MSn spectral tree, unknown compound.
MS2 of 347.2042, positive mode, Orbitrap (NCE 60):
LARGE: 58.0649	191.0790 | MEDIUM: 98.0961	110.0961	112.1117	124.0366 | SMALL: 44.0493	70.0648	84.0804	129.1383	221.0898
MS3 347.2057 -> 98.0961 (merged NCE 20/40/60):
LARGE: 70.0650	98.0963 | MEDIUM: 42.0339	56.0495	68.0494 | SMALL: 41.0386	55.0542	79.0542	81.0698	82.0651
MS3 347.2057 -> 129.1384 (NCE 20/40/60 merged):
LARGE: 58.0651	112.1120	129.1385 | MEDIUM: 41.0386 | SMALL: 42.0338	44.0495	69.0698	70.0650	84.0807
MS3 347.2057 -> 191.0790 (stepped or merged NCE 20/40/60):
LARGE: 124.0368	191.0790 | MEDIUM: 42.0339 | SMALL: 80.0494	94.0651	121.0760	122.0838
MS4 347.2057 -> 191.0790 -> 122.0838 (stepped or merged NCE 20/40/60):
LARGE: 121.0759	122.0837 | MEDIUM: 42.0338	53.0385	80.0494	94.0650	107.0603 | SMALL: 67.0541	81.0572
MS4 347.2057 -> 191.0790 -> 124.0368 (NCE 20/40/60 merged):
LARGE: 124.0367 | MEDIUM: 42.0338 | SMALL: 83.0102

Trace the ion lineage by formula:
C16H26F3N4O+ -(C10H14F3N3O)-> C6H12N+
C16H26F3N4O+ -(C9H9F3N2O)-> C7H17N2+
C16H26F3N4O+ -(C8H16N2O)-> C8H10F3N2+ -(CF3)-> C7H10N2+
Adduct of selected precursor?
[M+H]+
Formula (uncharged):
C16H25F3N4O
Structure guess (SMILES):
Cc1nn(CC(F)(F)F)c(C)c1CC(=O)NCC1CCCN(C)C1
